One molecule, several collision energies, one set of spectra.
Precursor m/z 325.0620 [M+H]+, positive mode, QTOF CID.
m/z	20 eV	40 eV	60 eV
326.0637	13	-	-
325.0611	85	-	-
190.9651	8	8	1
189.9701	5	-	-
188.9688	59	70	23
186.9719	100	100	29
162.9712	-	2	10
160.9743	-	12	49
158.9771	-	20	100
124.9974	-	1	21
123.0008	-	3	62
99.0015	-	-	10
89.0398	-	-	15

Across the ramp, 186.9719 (C8H5Cl2O+) is the base peak at the low end and 158.9771 (C7H5Cl2+) at the high end.
Fragments: 186.9719 C8H5Cl2O+, 158.9771 C7H5Cl2+, 123.0008 C7H4Cl+, 89.0398 C7H5+
Formula: C14H14Cl2N4O
Smiles: C1CC(c2nnc[nH]2)CN1C(=O)c1ccc(C)c(Cl)c1Cl
Name: 3-[1-(2,3-dichloro-4-methylbenzoyl)pyrrolidin-3-yl]-4H-1,2,4-triazole
